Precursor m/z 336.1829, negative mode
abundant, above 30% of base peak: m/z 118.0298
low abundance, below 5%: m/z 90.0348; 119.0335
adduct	[M-H]-
neutral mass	337.1903
formula	C19H23N5O
fragments	118.0298 C7H4NO-
smiles	N#Cc1cccc(OCCN2CCC(c3n[nH]c(C4CC4)n3)CC2)c1
name	3-{2-[4-(5-cyclopropyl-1H-1,2,4-triazol-3-yl)piperidin-1-yl]ethoxy}benzonitrile
instrument	Bruker timsTOF Pro 2
collision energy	40 eV
ccs	186.9
